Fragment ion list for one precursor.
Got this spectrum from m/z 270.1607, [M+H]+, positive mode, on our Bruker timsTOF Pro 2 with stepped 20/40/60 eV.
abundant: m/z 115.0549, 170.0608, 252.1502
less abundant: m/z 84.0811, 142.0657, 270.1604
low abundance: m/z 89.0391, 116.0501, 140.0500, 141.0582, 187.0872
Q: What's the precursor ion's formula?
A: C16H20N3O+
Q: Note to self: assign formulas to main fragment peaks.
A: 252.1502 C16H18N3+; 170.0608 C11H8NO+; 142.0657 C10H8N+; 84.0811 C5H10N+
Q: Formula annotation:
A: C16H19N3O
Q: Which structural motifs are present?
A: amide, primary amine, benzene ring, pyridine, pyrrolidine
Q: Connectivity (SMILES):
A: Cc1ccc2cccc(C(=O)N3CCCC3CN)c2n1
Q: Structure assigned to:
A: 1-[1-(2-methylquinoline-8-carbonyl)pyrrolidin-2-yl]methanamine
